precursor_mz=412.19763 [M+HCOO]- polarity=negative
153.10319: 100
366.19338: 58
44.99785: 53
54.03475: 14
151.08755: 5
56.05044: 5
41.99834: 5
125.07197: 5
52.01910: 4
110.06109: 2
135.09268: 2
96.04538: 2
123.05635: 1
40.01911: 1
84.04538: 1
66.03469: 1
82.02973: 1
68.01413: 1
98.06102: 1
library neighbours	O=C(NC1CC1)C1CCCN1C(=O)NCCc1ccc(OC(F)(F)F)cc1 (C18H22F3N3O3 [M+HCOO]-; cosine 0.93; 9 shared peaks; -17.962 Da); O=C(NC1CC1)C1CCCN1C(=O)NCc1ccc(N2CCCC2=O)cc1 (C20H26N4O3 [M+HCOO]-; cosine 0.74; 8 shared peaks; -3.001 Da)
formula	C20H25N5O2
neutral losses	CH2O2 (formic acid from the adduct) to 366.19338
diagnostic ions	41.99834 = cyanate
smiles	O=C(NC1CC1)C1CCCN1C(=O)NCc1cnn(Cc2ccccc2)c1
name	N1-[(1-benzyl-1H-pyrazol-4-yl)methyl]-N2-cyclopropylpyrrolidine-1,2-dicarboxamide
instrument	Orbitrap ID-X, MSn scans merged into one pseudo-MS2
collision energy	NCE 15/20/40/60 merged
